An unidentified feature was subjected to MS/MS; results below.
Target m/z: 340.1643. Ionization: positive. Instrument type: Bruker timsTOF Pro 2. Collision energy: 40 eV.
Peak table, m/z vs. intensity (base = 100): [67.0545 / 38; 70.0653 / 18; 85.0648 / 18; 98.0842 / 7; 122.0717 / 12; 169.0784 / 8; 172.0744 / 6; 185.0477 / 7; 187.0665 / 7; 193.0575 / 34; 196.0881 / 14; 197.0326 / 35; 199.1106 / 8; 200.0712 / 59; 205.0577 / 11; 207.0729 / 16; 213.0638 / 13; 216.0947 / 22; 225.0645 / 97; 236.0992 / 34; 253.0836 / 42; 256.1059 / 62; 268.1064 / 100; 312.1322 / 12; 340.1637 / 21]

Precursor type [M+H]+; M(neutral) = 340.1643 - 1.0073 = 339.1570 Da.
Of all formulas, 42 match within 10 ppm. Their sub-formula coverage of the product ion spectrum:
C17H20F3N3O +3.5 ppm, 88%
C11H22FN5O6 +4.8 ppm, 82%
C15H25N5S2 +5.6 ppm, 73%
Formula C17H20F3N3O matches the most product ion signal (+3.5 ppm, 8 rings plus double bonds).
Breaking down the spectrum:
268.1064 C13H13F3N3+, loss of C4H8O
256.1059 C12H13F3N3+, loss of C5H8O
236.0992 C12H12F2N3+, loss of C5H9FO
225.0645 C11H8F3N2+, loss of C6H13NO
197.0326 C9H4F3N2+, loss of C8H17NO
193.0575 C10H7F2N2+, loss of C7H14FNO
85.0648 C5H9O+, loss of C12H12F3N3
70.0653 C4H8N+, loss of C13H13F3N2O
67.0545 C5H7+, loss of C12H14F3N3O
Likely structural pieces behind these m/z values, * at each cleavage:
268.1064 *C(*)N1CCN(c2ccc(C(F)(F)F)c(C#N)c2)CC1
256.1059 *N1CCN(c2ccc(C(F)(F)F)c(C#N)c2)CC1
85.0648 *C1CCOCC1
The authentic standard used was 5-[4-(oxan-4-yl)piperazin-1-yl]-2-(trifluoromethyl)benzonitrile, C17H20F3N3O, SMILES N#Cc1cc(N2CCN(C3CCOCC3)CC2)ccc1C(F)(F)F.
